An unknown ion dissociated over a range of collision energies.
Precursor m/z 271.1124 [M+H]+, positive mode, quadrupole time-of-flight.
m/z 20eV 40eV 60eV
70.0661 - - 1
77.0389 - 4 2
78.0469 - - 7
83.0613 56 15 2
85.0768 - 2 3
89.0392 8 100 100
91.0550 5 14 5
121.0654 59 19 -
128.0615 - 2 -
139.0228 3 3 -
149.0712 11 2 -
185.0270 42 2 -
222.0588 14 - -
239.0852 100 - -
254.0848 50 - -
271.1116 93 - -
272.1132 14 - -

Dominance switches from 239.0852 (C11H15N2O2S+) to 89.0392 (C7H5+) across the collision energy range.
- Determine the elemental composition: C12H18N2O3S
- Inferred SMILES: COCc1cccc(S(=O)(=O)N2CCC(N)C2)c1
